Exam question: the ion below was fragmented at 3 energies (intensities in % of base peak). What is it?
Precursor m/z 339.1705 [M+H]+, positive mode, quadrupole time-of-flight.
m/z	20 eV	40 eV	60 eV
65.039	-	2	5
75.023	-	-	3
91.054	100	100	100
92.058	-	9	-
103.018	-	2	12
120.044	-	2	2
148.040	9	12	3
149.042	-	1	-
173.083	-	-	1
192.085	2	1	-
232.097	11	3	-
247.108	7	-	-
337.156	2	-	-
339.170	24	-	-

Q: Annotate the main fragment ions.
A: 232.097 C13H14NO3+; 148.040 C8H6NO2+; 103.018 C7H3O+; 91.054 C7H7+
Q: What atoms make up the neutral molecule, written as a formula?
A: C20H22N2O3
Q: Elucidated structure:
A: NC(=O)c1ccc(C(=O)N2CCC(COCc3ccccc3)C2)cc1
